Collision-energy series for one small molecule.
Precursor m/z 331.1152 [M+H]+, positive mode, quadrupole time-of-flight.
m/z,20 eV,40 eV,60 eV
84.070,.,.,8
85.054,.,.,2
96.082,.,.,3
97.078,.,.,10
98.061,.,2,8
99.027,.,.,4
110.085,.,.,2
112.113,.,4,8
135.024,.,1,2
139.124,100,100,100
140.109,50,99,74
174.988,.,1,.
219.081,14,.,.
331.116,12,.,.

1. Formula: C14H22N2O3S2
2. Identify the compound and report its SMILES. CCc1ccc(S(=O)(=O)NCCN2CCCCCC2=O)s1
